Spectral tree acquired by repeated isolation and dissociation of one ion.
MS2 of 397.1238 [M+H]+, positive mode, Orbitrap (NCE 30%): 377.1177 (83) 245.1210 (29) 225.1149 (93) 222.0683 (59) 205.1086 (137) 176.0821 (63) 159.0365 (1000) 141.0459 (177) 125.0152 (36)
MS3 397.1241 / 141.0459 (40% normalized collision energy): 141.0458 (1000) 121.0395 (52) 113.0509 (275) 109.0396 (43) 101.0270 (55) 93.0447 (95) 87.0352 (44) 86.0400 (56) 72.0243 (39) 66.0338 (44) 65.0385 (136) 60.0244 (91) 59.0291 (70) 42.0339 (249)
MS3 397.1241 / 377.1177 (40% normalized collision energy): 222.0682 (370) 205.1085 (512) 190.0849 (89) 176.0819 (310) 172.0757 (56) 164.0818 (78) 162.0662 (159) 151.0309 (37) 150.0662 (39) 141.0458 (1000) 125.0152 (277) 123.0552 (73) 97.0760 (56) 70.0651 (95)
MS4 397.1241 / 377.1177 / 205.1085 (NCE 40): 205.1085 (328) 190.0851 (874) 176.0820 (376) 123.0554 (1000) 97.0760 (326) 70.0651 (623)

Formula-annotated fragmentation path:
C18H20ClF2N4O2+, minus C12H14ClFN2O gives C6H6FN2O+
C18H20ClF2N4O2+, minus FH gives C18H19ClFN4O2+, minus C8H6ClFO gives C10H13N4O+
formula	C18H19ClF2N4O2
smiles	N1(C(=O)c2cn(C)nc2C(F)F)CCN(C(=O)Cc2ccc(Cl)cc2)CC1
